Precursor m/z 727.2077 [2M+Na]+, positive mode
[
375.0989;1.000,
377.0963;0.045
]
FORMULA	C19H17ClN4O
INSTRUMENT	Bruker timsTOF Pro 2
COLLISION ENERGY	40 eV
CCS	289.1
